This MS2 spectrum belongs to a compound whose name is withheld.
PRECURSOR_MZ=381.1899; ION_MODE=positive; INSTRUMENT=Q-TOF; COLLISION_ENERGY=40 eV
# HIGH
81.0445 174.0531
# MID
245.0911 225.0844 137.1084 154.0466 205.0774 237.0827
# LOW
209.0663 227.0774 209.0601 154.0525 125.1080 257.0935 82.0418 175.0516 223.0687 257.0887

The [M+H]+ assignment implies a neutral mass of 381.1899 - 1.0073 = 380.1826 Da.
69 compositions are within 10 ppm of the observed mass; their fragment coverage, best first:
C15H25N8O2P -3.1 ppm, 98%
C14H21FN10O2 -1.8 ppm, 97%
C19H23F3N4O +0.6 ppm, 96%
C12H20F4N10 +4.7 ppm, 95%
C16H24N6O5 +4.7 ppm, 93%
Fragments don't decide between C19H23F3N4O and C15H25N8O2P here. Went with C19H23F3N4O (+0.6 ppm, RDBE 9).
So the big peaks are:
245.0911 C11H12F3N2O+, loss of C8H12N2
225.0844 C11H11F2N2O+, loss of C8H13FN2
174.0531 C8H7F3N+, loss of C11H17N3O
154.0466 C8H6F2N+, loss of C11H18FN3O
81.0445 C4H5N2+, loss of C15H19F3N2O
Here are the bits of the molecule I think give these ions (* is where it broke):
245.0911 *NC1CCN(c2ccccc2C(F)(F)F)C1=O
174.0531 *CN(*)c1ccccc1C(F)(F)F
81.0445 *Cc1cnn(*)c1
Record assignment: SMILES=CC(C)(C)n1cc(CNC2CCN(c3ccccc3C(F)(F)F)C2=O)cn1; formula=C19H23F3N4O
